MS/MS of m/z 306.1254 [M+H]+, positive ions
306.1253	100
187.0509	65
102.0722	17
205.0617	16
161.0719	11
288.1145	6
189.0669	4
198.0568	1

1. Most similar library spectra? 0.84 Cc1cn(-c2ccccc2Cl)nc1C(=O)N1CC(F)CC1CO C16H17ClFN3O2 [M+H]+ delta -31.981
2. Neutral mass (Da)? 305.1176
3. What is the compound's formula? C15H16FN3O3
4. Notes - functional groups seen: amide, alcohol, pyridine, pyrrolidine, pyrimidine
5. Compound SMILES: OCC1CC(F)CN1C(=O)c1cnc2cc(C)ccn2c1=O
6. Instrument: Bruker timsTOF Pro 2
7. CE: 20 eV
8. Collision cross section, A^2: 169.8
